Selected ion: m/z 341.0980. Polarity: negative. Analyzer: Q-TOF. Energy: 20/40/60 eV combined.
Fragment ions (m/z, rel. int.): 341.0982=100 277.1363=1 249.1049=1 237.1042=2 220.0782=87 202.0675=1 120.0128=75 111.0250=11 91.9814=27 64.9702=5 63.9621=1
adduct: [M-H]-
neutral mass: 342.1050
precursor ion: C15H18FN2O4S-
fragments: 220.0782 C12H11FNO2-, 120.0128 C3H6NO2S-, 91.9814 CH2NO2S-
formula: C15H19FN2O4S
rdbe: 7
groups: amide, phenol, sulfonamide, benzene ring, piperidine, aryl fluoride
smiles: O=C(c1cc(F)ccc1O)N1CCCC(N2CCCS2(=O)=O)C1
